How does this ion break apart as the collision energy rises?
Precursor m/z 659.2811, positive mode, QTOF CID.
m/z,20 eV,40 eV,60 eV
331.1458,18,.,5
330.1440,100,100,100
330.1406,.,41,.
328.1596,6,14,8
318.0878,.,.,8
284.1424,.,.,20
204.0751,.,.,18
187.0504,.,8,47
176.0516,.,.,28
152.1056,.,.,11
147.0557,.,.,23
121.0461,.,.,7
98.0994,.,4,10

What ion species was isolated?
[2M+H]+
Annotated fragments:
330.1440 C17H20N3O4+, 204.0751 C10H10N3O2+, 187.0504 C10H7N2O2+, 152.1056 C9H14NO+, 147.0557 C8H7N2O+
Formula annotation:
C17H19N3O4
Proposed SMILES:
O=C(Cn1cnc2ccccc2c1=O)NC1(C(=O)O)CCCCC1
